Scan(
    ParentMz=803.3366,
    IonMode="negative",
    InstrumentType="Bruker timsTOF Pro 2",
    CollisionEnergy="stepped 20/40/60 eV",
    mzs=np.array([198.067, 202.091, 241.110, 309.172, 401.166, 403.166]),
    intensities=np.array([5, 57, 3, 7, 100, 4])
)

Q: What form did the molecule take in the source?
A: [2M-H]-
Q: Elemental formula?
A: C20H26N4O3S
Q: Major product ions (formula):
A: 309.172 C18H21N4O-, 202.091 C9H16NO2S-, 198.067 C11H8N3O-
Q: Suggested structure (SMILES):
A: C1N(C(=O)Nc2cnn(Cc3ccccc3)c2)CCS(=O)(=O)C12CCCCC2
Q: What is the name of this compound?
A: N-(1-benzyl-1H-pyrazol-4-yl)-1,1-dioxo-1lambda6-thia-4-azaspiro[5.5]undecane-4-carboxamide
